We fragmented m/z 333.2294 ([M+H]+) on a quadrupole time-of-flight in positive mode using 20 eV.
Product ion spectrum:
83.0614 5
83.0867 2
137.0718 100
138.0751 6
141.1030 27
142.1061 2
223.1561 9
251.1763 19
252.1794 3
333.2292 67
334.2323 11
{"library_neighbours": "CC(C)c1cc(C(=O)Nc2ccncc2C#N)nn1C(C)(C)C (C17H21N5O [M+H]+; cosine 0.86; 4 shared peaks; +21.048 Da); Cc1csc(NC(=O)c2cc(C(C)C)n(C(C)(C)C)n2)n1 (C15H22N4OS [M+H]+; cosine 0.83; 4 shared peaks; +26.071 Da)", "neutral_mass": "332.2212", "candidate_formulas": "C15H29FN4O3 (-0.7 ppm), C18H28N4O2 (+2.7 ppm), C15H32N4O2S (-7.4 ppm), C15H29F5N2 (-8.9 ppm); 14 CHNOPSFCl formulas within 10 ppm", "formula": "C18H28N4O2", "fragments": "251.1763 C14H23N2O2+; 141.1030 C7H13N2O+; 137.0718 C7H9N2O+", "smiles": "Cc1cnn(CCC(=O)N2CCN(C(=O)C3CCCCC3)CC2)c1"}
